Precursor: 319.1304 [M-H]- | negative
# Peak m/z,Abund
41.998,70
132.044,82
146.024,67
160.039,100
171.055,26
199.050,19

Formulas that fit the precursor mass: C16H26ClFOS (0.0 ppm), C22H18F2 (+0.1 ppm), C16H20N2O5 (+1.4 ppm), C19H19F3O (-3.5 ppm); 26 CHNOPSFCl formulas within 5 ppm
What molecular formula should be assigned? C16H20N2O5
Assign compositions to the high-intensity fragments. 41.998 CNO-
Telltale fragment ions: 41.998 = cyanate
List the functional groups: amide, imide, alcohol, methoxy, benzene ring
Canonical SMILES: COCCC(C)(O)CNC(=O)CN1C(=O)c2ccccc2C1=O
Instrument: Orbitrap ID-X
CE: NCE 60%
